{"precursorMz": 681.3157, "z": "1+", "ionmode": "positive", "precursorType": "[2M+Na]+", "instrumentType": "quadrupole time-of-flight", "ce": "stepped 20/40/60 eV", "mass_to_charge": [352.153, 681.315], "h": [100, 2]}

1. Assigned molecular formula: C19H23NO4
2. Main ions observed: 352.153 C19H23NNaO4+
